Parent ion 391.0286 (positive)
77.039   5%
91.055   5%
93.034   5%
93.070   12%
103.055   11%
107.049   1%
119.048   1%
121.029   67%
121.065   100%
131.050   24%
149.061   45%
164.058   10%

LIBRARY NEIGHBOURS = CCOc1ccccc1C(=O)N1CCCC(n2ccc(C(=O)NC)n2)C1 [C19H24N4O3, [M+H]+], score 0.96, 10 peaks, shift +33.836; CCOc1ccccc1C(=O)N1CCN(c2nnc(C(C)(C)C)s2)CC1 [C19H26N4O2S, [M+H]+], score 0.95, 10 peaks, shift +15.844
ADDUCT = [M+H]+
NEUTRAL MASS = 390.0215
FORMULA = C17H15BrN2O4
FRAGMENTS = 164.058 C8H8N2O2+, 149.061 C9H9O2+, 131.050 C9H7O+, 121.065 C8H9O+, 121.029 C7H5O2+, 103.055 C8H7+, 93.070 C7H9+, 93.034 C6H5O+
DIAGNOSTIC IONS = 77.039 = phenyl
NAME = N-(6-bromo-3-oxo-3,4-dihydro-2H-1,4-benzoxazin-7-yl)-2-ethoxybenzamide
SMILES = CCOc1ccccc1C(=O)Nc1cc2c(cc1Br)NC(=O)CO2
INSTRUMENT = Bruker timsTOF Pro 2
COLLISION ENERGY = 40 eV
CCS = 181.2
